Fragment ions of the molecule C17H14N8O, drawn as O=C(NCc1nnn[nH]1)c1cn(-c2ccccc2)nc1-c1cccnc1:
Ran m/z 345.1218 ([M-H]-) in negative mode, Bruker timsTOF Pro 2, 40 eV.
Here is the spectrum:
116.0495 100 / 220.0837 44 / 220.0885 64 C14H10N3- / 220.0931 23 / 263.0951 8 C15H11N4O-
